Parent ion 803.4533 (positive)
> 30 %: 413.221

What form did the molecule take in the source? [2M+Na]+. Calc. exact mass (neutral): 390.2319. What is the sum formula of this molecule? C22H31FN2O3. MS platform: Bruker timsTOF Pro 2. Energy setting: 40 eV. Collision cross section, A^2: 267.8.
